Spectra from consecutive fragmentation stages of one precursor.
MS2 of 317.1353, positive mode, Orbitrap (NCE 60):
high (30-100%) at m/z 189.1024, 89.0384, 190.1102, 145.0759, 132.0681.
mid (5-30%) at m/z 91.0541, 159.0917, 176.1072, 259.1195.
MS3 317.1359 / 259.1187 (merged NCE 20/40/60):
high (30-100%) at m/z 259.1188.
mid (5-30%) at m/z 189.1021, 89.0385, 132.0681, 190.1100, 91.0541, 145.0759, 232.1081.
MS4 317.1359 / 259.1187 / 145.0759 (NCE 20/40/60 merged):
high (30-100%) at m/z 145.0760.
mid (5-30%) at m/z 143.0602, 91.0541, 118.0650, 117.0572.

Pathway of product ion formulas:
C14H17N6O3+, minus CH2N2O gives C13H15N4O2+, minus C4H6N2O2 gives C9H9N2+
ADDUCT: [M+H]+
FORMULA: C14H16N6O3
SMILES: O=C(NN=Cc1ccc(N2CCOCC2)cc1)c1nonc1N
